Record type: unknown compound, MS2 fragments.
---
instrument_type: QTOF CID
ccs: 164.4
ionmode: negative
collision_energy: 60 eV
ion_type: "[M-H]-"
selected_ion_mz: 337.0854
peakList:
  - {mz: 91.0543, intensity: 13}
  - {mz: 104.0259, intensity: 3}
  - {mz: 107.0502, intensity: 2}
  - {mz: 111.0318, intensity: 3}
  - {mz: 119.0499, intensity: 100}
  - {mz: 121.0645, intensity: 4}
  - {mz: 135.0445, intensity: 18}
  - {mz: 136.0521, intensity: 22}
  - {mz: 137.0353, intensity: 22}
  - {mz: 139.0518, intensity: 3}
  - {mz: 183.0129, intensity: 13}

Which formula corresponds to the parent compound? C15H18N2O5S. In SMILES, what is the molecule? COc1c(C)cc(S(=O)(=O)N2CC3C(=O)NC(=O)C3C2)cc1C. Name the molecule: (3aR,6aS)-5-(4-methoxy-3,5-dimethylbenzenesulfonyl)-octahydropyrrolo[3,4-c]pyrrole-1,3-dione.
